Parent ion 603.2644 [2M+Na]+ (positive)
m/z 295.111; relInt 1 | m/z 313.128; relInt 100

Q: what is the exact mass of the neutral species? 290.1379
Which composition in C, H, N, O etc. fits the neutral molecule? C14H18N4O3
Top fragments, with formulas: 313.128 C14H18N4NaO3+
Instrument: Bruker timsTOF Pro 2
Collision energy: 20/40/60 eV combined
CCS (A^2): 248.9
